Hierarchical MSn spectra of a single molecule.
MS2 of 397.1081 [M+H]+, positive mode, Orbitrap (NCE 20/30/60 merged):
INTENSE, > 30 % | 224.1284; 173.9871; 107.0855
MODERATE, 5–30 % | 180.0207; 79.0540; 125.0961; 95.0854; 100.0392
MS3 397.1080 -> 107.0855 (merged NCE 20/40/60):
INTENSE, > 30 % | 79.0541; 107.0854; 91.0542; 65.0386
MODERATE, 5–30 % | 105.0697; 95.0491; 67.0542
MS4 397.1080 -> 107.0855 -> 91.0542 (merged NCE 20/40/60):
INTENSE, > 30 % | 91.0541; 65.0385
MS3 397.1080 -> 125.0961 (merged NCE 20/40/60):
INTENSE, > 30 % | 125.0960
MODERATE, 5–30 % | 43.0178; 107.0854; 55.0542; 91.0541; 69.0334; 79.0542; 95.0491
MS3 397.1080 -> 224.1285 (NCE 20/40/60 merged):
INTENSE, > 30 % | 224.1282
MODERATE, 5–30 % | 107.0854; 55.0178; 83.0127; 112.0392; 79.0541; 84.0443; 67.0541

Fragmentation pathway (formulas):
C19H23Cl2N2O3+ -(C11H12Cl2N2O3)-> C8H11+ -(CH4)-> C7H7+
C19H23Cl2N2O3+ -(C11H10Cl2N2O2)-> C8H13O+
C19H23Cl2N2O3+ -(C7H5Cl2N)-> C12H18NO3+
- What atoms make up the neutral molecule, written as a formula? C19H22Cl2N2O3
- Give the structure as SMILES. O=C(C1CC(=O)N(c2cc(Cl)cc(Cl)c2)C1)N1CC(C2CCOCC2)C1
- What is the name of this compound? 1-(3,5-dichlorophenyl)-4-[3-(oxan-4-yl)azetidine-1-carbonyl]pyrrolidin-2-one
